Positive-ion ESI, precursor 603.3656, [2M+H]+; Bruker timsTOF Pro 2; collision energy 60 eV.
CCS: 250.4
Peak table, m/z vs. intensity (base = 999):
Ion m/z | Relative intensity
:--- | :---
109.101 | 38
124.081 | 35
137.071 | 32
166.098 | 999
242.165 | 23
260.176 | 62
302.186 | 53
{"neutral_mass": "301.1790", "formula": "C17H23N3O2", "fragments": "302.186 C17H24N3O2+, 260.176 C15H22N3O+, 166.098 C8H12N3O+", "smiles": "O=C1CC(c2noc(CC3CC4CCC3C4)n2)CN1C1CC1"}
